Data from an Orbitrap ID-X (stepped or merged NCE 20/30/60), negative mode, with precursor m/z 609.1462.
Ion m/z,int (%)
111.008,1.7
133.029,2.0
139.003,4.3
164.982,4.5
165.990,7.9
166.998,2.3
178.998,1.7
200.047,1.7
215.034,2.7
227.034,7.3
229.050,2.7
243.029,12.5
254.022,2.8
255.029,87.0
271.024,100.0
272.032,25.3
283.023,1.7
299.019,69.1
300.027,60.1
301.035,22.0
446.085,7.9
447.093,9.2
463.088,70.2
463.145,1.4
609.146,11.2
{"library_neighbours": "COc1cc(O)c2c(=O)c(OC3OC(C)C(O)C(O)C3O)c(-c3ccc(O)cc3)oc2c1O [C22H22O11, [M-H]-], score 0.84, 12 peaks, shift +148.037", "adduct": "[M-H]-", "formula": "C27H30O16", "precursor_ion": "C27H29O16-", "fragments": "463.088 C21H19O12-, 447.093 C21H19O11-, 301.035 C15H9O7-, 300.027 C15H8O7-, 299.019 C15H7O7-, 272.032 C14H8O6-, 271.024 C14H7O6-, 255.029 C14H7O5-", "neutral_losses": "C6H10O4 (an anhydro-deoxyhexose) to 463.088, C6H10O5 (an anhydrohexose) to 447.093", "np_class": "Shikimates and Phenylpropanoids / Flavonoids", "smiles": "CC1OC(Oc2cc(O)c3c(=O)c(OC4OC(CO)C(O)C(O)C4O)c(-c4ccc(O)cc4)oc3c2O)C(O)C(O)C1O", "name": "Sinocrassoside C1"}
